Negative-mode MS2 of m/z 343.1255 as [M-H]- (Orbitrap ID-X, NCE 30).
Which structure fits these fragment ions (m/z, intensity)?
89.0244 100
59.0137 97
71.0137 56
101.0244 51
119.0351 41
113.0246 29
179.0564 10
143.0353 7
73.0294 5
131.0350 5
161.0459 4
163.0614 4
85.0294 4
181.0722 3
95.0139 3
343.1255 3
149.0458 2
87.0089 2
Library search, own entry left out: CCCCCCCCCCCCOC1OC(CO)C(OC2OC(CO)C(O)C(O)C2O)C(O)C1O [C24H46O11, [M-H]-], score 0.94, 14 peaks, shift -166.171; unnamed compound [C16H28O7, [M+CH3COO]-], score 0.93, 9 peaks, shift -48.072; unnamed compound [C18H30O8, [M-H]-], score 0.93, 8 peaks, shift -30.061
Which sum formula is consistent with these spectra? C12H24O11
Degrees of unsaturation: 1
Compound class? Fatty acyl glycosides
Functional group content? alcohol; glycoside
Enter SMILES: OCC(O)C(O)C(OC1OC(CO)C(O)C(O)C1O)C(O)CO
Detected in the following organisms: Helianthus annuus
